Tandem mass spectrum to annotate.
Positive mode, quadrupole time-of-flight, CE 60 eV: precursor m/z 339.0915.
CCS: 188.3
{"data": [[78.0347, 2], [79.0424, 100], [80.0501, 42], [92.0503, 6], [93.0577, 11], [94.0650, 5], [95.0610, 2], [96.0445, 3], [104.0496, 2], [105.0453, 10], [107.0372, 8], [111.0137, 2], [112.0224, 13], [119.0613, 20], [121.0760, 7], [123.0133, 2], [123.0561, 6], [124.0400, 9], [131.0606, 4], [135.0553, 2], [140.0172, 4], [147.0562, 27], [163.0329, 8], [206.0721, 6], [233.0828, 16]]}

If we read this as [M+H]+, the neutral should be 339.0915 - 1.0073 = 338.0842 Da.
Entry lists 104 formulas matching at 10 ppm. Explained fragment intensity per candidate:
C17H14N4O2S +1.4 ppm, 100%
C15H19N2O3PS -3.5 ppm, 100%
C16H19ClN2O2S -4.0 ppm, 100%
Equal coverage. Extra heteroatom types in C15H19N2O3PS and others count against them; C17H14N4O2S stands (+1.4 ppm, RDBE 13).
Key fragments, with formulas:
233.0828 C14H9N4+, loss of C3H6O2S
163.0329 C8H7N2S+, loss of C9H8N2O2
147.0562 C8H7N2O+, loss of C9H8N2OS
121.0760 C7H9N2+, loss of C10H6N2O2S
119.0613 C7H7N2+, loss of C10H8N2O2S
105.0453 C6H5N2+, loss of C11H10N2O2S
93.0577 C6H7N+, loss of C11H8N3O2S
80.0501 C5H6N+, loss of C12H9N3O2S
79.0424 C5H5N+, loss of C12H10N3O2S
Fragmentation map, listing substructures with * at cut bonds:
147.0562 *C(=O)Nc1ccc(C#N)cc1
119.0613 *Nc1ccc(C#N)cc1
93.0577 *Nc1ccc(*)cc1
80.0501 *c1ccncc1
Record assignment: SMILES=N#Cc1ccc(NC(=O)C2CSCN2C(=O)c2ccncc2)cc1; formula=C17H14N4O2S
